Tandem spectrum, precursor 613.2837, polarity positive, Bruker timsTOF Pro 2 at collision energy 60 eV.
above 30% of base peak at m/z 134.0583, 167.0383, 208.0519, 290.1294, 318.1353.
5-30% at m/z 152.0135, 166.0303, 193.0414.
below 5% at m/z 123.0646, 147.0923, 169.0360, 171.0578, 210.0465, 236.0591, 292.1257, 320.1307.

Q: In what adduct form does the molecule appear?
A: [2M+Na]+
Q: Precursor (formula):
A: C26H42N10NaO2S2+
Q: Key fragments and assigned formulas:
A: 167.0383 C6H7N4S+; 166.0303 C6H9NNaOS+; 134.0583 C6H9NNaO+
Q: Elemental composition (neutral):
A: C13H21N5OS
Q: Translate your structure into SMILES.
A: O=C1NCCCCC1Sc1nnnn1C1CCCCC1
